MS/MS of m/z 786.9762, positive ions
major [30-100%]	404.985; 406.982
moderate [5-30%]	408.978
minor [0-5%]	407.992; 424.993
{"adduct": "[2M+Na]+", "neutral_mass": "381.9946", "formula": "C16H12Cl2N2O3S", "rdbe": "11", "instrument": "Bruker timsTOF Pro 2", "collision_energy": "20/40/60 eV combined", "ccs": "263.9"}
